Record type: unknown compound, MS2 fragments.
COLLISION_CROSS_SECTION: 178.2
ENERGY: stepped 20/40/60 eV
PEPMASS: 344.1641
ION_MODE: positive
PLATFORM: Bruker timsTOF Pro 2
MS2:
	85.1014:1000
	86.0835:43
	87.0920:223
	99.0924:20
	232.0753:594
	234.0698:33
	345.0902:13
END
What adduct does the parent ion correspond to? [M+H]+. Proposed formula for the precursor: C15H26N3O4S+. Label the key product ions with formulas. 232.0753 C8H14N3O3S+, 87.0920 C4H11N2+, 85.1014 C6H13+. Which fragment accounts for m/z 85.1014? C6H13+. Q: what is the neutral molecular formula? C15H25N3O4S. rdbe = 5. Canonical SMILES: CC(C)C(C)(C)C(=O)N1CCN(S(=O)(=O)Cc2ccon2)CC1. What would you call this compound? 2,2,3-trimethyl-1-{4-[(1,2-oxazol-3-yl)methanesulfonyl]piperazin-1-yl}butan-1-one.
